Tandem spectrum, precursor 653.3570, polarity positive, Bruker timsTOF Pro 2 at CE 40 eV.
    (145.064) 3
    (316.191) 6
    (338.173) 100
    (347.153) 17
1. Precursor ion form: [2M+Na]+
2. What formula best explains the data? C19H25NO3
3. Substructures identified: carboxylic acid, amide, benzene ring, piperidine
4. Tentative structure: CC(C)(C(=O)O)C1CCCN(C(=O)c2cccc(C3CC3)c2)C1
